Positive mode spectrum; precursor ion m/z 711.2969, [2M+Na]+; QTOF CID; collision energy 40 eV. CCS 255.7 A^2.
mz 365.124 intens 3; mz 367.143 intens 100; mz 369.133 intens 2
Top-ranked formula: C19H21FN2O3. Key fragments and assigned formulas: 367.143 C19H21FN2NaO3+.
